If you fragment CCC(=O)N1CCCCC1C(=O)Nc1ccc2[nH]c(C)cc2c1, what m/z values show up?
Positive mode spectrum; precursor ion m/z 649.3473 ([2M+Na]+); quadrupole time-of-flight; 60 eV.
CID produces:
152.069 -> 3
179.059 -> 4
185.107 -> 8
190.084 -> 8
318.159 -> 54
336.169 -> 100
